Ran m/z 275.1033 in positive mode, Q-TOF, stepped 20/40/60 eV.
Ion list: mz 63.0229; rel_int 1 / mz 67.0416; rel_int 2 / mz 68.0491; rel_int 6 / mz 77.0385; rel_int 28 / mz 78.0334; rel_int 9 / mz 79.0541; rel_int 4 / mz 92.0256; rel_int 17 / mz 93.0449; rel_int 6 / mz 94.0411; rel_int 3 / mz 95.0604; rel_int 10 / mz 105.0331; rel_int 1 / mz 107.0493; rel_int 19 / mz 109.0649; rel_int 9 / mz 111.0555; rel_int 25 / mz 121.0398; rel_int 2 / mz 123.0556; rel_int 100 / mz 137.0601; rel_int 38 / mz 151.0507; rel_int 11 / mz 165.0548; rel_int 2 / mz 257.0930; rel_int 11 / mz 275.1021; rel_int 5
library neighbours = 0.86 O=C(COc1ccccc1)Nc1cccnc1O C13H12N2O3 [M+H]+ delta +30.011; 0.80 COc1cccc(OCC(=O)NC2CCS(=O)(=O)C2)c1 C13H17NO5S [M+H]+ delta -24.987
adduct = [M+H]+
formula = C14H14N2O4
precursor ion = C14H15N2O4+
fragments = 257.0930 C14H13N2O3+, 151.0507 C7H7N2O2+, 137.0601 C8H9O2+, 123.0556 C6H7N2O+, 111.0555 C5H7N2O+, 107.0493 C7H7O+, 92.0256 C6H4O+, 77.0385 C6H5+
diagnostic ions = 77.0385 = phenyl
smiles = COc1cccc(OCC(=O)Nc2cccnc2O)c1
name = N-(2-hydroxypyridin-3-yl)-2-(3-methoxyphenoxy)acetamide
